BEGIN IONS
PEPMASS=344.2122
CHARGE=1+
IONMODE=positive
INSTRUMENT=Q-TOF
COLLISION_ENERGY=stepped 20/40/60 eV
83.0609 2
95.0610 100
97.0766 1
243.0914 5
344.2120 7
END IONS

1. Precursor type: [M+H]+
2. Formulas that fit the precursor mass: C23H25N3 (+0.2 ppm), C15H26F5N3 (+0.7 ppm), C15H29N5O2S (+2.1 ppm), C17H30ClN3O2 (+6.6 ppm); 26 CHNOPSFCl formulas within 10 ppm
3. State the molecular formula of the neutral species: C15H29N5O2S
4. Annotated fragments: 243.0914 C9H15N4O2S+, 95.0610 C5H7N2+
5. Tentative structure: CCCN(CCC)S(=O)(=O)N1CCN(Cc2ccnn2C)CC1
